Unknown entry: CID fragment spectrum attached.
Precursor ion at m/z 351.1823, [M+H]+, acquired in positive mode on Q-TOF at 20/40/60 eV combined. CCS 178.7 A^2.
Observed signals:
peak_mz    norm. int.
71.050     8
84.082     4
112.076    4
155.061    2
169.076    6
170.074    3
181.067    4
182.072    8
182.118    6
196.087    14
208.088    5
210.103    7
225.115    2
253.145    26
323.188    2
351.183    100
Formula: C20H22N4O2
Smiles: N#Cc1cnc2ccccc2c1N1CCCN(C(=O)C2CCCO2)CC1
